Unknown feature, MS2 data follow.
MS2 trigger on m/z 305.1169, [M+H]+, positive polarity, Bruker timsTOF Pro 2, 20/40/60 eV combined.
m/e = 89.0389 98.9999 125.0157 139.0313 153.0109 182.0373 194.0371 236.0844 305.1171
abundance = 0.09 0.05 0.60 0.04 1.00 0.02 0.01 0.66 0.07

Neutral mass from [M+H]+: 305.1169 - 1.0073 = 304.1096 Da.
Accurate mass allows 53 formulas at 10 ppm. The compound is C15H17ClN4O (+1.8 ppm, 9 rings plus double bonds).
Fragment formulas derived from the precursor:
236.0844 C13H15ClNO+, loss of C2H3N3
153.0109 C8H6ClO+, loss of C7H12N4
125.0157 C7H6Cl+, loss of C8H12N4O; chlorobenzyl
89.0389 C7H5+, loss of C8H13ClN4O
Substructures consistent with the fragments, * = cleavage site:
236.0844 *C1CCN(C(=O)c2cc(C)cc(Cl)c2)CC1
153.0109 *C(=O)c1cc(C)cc(Cl)c1
125.0157 *c1cc(C)cc(Cl)c1
89.0389 *c1cc(*)cc(C)c1
Here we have 1-(3-chloro-5-methylbenzoyl)-4-(1H-1,2,3-triazol-1-yl)piperidine, C15H17ClN4O, whose SMILES is Cc1cc(Cl)cc(C(=O)N2CCC(n3ccnn3)CC2)c1.
